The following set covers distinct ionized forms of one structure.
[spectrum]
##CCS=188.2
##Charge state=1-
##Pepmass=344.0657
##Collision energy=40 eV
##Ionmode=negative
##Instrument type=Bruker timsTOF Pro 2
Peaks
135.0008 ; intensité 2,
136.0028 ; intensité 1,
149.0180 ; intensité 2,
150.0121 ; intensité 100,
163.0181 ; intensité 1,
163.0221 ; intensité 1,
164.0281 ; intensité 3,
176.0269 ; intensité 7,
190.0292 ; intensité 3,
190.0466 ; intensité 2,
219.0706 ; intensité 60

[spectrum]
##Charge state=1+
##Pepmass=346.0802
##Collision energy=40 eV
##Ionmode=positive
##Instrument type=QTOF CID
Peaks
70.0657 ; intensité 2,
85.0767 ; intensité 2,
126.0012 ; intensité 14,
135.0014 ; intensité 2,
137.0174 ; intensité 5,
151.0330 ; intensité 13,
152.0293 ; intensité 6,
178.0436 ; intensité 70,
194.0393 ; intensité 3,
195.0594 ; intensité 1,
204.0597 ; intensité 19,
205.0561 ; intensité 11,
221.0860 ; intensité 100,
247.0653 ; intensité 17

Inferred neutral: 345.0730 from 344.0657 as [M-H]-; 345.0729 from 346.0802 as [M+H]+
formula: C15H15N5OS2
fragments: from the [M+H]+ precursor, 247.0653 C11H11N4OS+; 221.0860 C10H13N4S+; 204.0597 C10H10N3S+; 178.0436 C8H8N3S+; 126.0012 C5H4NOS+
smiles: O=C(Nc1ccsc1)N1CCN(c2ncnc3sccc23)CC1
name: 4-{thieno[2,3-d]pyrimidin-4-yl}-N-(thiophen-3-yl)piperazine-1-carboxamide
